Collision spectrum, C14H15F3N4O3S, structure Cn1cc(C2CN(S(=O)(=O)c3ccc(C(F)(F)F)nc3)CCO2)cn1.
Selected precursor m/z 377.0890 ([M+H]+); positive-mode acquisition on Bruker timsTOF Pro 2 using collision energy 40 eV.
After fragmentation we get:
strong (>30%): 167.1054 136.0873 [C7H10N3+]
medium (5-30%): 166.0978 [C8H12N3O+] 146.0215 [C6H3F3N+] 111.0557 [C5H7N2O+] 109.0763 [C6H9N2+] 84.0443 [C4H6NO+] 83.0603 [C4H7N2+]
Collision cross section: 186.0
